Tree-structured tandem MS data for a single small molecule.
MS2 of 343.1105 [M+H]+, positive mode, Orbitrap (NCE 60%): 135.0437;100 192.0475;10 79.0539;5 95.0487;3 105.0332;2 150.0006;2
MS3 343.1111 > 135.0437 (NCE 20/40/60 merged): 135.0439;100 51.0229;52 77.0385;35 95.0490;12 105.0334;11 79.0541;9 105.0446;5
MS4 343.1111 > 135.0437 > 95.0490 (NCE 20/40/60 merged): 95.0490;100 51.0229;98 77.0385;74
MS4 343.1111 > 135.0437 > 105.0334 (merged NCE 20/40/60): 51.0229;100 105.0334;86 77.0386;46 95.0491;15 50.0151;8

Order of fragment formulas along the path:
C18H19N2O3S+ -(C10H12N2OS)-> C8H7O2+ -(C2O)-> C6H7O+
C18H19N2O3S+ -(C10H12N2OS)-> C8H7O2+ -(CH2O)-> C7H5O+
formula: C18H18N2O3S
smiles: CC(C)n1cc2cc(C(=O)NCc3ccc4c(c3)OCO4)sc2c1
name: N-[(2H-1,3-BENZODIOXOL-5-YL)METHYL]-5-(PROPAN-2-YL)-5H-THIENO[2,3-C]PYRROLE-2-CARBOXAMIDE
